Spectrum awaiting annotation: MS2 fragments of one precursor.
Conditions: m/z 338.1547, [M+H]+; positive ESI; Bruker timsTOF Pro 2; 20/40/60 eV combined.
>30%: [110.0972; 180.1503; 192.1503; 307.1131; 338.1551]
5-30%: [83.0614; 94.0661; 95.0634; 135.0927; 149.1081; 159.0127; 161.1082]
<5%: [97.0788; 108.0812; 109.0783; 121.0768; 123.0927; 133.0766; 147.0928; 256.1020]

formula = C16H21ClFN5
groups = tertiary amine; aniline nitrogen; pyridine; piperidine; imidazole; aryl fluoride; aryl chloride
smiles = CN1CCCC(CNc2ncc(Cl)cc2F)C1c1cncn1C
name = 5-chloro-3-fluoro-N-{[(2R,3S)-1-methyl-2-(1-methyl-1H-imidazol-5-yl)piperidin-3-yl]methyl}pyridin-2-amine
